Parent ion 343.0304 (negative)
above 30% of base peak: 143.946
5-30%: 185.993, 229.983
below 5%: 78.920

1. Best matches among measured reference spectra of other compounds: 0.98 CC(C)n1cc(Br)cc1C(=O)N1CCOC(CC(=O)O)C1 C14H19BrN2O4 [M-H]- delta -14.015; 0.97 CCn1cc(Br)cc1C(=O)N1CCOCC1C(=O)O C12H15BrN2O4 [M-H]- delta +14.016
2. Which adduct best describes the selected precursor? [M-H]-
3. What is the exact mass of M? 344.0372
4. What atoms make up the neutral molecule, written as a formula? C13H17BrN2O4
5. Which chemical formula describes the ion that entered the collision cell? C13H16BrN2O4-
6. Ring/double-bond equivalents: 6
7. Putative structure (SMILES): CC(C)n1cc(Br)cc1C(=O)N1CCOCC1C(=O)O
8. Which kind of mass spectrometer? Bruker timsTOF Pro 2
9. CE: 40 eV
10. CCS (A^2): 170.2
